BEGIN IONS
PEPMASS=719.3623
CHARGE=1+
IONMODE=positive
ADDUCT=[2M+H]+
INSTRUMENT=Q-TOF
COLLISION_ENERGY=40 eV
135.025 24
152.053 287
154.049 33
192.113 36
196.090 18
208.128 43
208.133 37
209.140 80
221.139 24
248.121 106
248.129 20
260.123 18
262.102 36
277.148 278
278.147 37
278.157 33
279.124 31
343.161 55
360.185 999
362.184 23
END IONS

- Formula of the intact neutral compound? C18H25N5OS
- Write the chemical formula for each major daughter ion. 360.185 C18H26N5OS+; 277.148 C14H21N4S+; 262.102 C13H16N3OS+; 248.121 C13H18N3S+; 209.140 C10H17N4O+; 192.113 C10H14N3O+; 152.053 C8H10NS+
- Write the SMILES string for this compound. CCn1cc(C2NC(=O)CCC2NCc2cnc(C3CCC3)s2)cn1
